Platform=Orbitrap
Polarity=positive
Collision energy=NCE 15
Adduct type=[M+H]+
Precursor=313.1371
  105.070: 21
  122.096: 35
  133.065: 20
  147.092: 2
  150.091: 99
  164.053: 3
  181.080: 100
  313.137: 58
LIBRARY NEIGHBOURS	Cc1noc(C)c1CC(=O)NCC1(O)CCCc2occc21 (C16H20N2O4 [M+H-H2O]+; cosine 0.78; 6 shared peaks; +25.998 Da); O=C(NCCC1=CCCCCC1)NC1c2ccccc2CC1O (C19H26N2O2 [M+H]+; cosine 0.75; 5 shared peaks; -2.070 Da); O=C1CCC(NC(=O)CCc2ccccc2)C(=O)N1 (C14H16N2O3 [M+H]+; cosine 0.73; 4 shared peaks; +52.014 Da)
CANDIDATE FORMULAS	C18H20N2OS (+0.6 ppm), C16H22FO3P (+2.4 ppm), C13H15F3N6 (-3.9 ppm), C12H23Cl2FN4 (+4.6 ppm); 18 CHNOPSFCl formulas within 5 ppm
FORMULA	C18H20N2OS
FRAGMENTS	181.080 C9H13N2S+; 122.096 C8H12N+; 105.070 C8H9+
RDBE	10
SMILES	Cc1cccc(NC(S)=NC(=O)CCc2ccccc2)c1C
